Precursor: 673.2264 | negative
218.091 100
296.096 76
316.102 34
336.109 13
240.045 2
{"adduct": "[2M-H]-", "formula": "C15H14F3N5O", "precursor_ion": "C30H27F6N10O2-", "fragments": "316.102 C15H12F2N5O-; 296.096 C15H11FN5O-; 218.091 C9H11F3N3-", "name": "4-{3-[5-(trifluoromethyl)-1H-imidazol-2-yl]piperidine-1-carbonyl}-1H-pyrrole-2-carbonitrile", "smiles": "N#Cc1cc(C(=O)N2CCCC(c3ncc(C(F)(F)F)[nH]3)C2)c[nH]1", "instrument": "Bruker timsTOF Pro 2", "collision_energy": "60 eV", "ccs": "257.1"}
